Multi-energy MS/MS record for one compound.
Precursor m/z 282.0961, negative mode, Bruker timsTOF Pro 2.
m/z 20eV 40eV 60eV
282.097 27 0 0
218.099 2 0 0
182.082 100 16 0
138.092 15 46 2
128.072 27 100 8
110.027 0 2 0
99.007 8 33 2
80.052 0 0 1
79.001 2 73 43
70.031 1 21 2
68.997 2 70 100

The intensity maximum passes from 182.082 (C9H12NO3-) at low energy to 68.997 (CF3-) at high energy.
Which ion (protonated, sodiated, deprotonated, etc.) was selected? [M-H]-
Annotate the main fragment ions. 182.082 C9H12NO3-, 138.092 C8H12NO-, 128.072 C6H10NO2-, 99.007 C2H2F3O-, 79.001 C2HF2O-, 70.031 C3H4NO-, 68.997 CF3-
Assigned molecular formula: C11H16F3NO4
SMILES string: C1CC(C)(C(=O)O)CN1C(=O)CCOCC(F)(F)F
